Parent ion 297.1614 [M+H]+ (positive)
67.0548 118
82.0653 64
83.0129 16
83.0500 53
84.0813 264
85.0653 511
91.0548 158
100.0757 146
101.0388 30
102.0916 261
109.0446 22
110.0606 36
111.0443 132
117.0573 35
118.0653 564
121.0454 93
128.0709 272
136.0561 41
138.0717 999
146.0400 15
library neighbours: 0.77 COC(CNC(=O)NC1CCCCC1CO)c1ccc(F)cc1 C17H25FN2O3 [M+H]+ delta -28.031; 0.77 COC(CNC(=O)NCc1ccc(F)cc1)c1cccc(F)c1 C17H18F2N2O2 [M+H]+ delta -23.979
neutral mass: 296.1536
formula: C15H21FN2O3
rdbe: 6
groups: alcohol, methoxy, urea, benzene ring, pyrrolidine, aryl fluoride
smiles: COC(CNC(=O)N1CCCC1CO)c1ccc(F)cc1
instrument: Bruker timsTOF Pro 2
collision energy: 40 eV
ccs: 168.4
